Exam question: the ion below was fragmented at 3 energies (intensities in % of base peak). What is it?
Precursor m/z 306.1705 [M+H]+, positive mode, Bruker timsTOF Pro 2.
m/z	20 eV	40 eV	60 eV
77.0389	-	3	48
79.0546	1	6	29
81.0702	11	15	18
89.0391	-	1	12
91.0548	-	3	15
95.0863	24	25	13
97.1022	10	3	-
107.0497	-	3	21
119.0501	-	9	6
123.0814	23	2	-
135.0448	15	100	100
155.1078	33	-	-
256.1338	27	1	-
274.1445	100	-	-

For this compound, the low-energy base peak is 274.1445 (C16H20NO3+) and the high-energy base peak is 135.0448 (C8H7O2+).
Main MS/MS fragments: 274.1445 C16H20NO3+, 256.1338 C16H18NO2+, 155.1078 C9H15O2+, 135.0448 C8H7O2+, 123.0814 C8H11O+, 107.0497 C7H7O+, 97.1022 C7H13+, 95.0863 C7H11+. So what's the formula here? C17H23NO4. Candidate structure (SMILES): COC1CCCC(CC(=O)NCc2cccc(C(=O)O)c2)C1.
